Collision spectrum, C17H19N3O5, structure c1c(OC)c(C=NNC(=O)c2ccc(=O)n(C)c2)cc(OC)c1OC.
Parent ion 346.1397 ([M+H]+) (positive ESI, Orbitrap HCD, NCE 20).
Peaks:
BIG PEAKS, over 30%: 136.0387 [C7H6NO2+] 346.1393 [C17H20N3O5+]. MID-SIZE PEAKS, 5 to 30%: 110.0594 [C6H8NO+] 194.0808 [C10H12NO3+] 268.1098. SMALL PEAKS, up to 5%: 153.0652 [C7H9N2O2+] 167.0699 [C9H11O3+] 179.0571 [C9H9NO3+].
